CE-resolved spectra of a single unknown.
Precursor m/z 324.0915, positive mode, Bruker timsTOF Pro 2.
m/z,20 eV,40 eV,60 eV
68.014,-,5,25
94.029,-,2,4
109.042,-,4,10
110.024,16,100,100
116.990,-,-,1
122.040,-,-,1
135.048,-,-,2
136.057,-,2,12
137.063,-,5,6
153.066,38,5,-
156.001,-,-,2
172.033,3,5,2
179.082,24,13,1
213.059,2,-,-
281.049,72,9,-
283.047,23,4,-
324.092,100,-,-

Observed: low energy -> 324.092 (C15H16ClFN3O2+) base peak; high energy -> 110.024 (C5H4NO2+) base peak.
1. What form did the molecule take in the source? [M+H]+
2. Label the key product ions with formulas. 281.049 C13H11ClFN2O2+, 179.082 C9H11N2O2+, 153.066 C7H9N2O2+, 136.057 C8H7FN+, 110.024 C5H4NO2+, 68.014 C3H2NO+
3. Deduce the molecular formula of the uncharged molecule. C15H15ClFN3O2
4. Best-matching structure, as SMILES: C1CN(C(=O)c2ncoc2C)CCN1c1ccc(F)cc1Cl
